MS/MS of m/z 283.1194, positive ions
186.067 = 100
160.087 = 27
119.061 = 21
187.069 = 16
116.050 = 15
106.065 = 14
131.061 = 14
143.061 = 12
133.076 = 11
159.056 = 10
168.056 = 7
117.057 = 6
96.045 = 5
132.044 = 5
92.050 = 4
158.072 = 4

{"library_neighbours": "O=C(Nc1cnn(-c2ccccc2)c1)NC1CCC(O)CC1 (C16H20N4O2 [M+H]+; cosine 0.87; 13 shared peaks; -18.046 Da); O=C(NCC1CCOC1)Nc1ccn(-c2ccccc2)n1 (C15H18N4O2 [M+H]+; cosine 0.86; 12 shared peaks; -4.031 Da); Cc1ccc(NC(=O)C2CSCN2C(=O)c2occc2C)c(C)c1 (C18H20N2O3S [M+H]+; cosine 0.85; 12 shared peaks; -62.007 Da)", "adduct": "[M+H]+", "candidate_formulas": "C15H14N4O2 (+1.6 ppm), C7H15F5N4O2 (+2.2 ppm), C14H19ClN2O2 (-4.9 ppm), C11H22O6S (-5.6 ppm); 26 CHNOPSFCl formulas within 10 ppm", "formula": "C15H14N4O2", "smiles": "Cc1cc(CC(=O)Nc2ccnn2-c2ccccc2)no1", "instrument": "Bruker timsTOF Pro 2", "collision_energy": "40 eV", "ccs": "161.1"}
